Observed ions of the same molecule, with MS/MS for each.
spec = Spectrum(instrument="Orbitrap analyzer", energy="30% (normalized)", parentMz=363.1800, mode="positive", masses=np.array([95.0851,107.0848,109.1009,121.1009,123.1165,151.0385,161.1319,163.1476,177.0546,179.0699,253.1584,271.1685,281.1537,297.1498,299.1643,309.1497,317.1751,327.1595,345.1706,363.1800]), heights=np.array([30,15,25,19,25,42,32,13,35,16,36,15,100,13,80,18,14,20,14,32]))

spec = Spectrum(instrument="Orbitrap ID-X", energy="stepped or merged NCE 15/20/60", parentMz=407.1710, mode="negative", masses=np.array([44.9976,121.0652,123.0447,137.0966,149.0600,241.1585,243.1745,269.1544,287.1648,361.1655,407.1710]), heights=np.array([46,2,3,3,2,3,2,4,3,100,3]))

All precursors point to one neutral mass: 362.1727 from 363.1800 as [M+H]+; 362.1728 from 407.1710 as [M+HCOO]-.
- What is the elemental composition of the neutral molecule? C20H26O6
- Note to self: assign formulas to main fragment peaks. from the [M+H]+ precursor, 299.1643 C19H23O3+, 281.1537 C19H21O2+, 253.1584 C18H21O+, 177.0546 C10H9O3+, 151.0385 C8H7O3+
- Chemical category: Prenol lipids
- Inferred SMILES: OC1C2CCC3C1(C(=O)OC1CCC(C)(C)C4C(O)OCC143)C(=O)C2=C
- Identity: Enmein, 13-deoxy-19-hydroxy-, (19R)-
